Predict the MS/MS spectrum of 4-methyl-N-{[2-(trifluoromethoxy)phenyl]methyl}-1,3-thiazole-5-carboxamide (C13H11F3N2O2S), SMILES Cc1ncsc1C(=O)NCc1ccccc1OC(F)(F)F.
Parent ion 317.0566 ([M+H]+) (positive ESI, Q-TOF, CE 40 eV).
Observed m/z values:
strong (>30%): 100.0219 [C4H6NS+]
medium (5-30%): 73.0109 109.0450 126.0011 [C5H4NOS+] 317.0568 [C13H12F3N2O2S+]
weak (<5%): 102.0176 175.0369 [C8H6F3O+]
CCS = 167.9
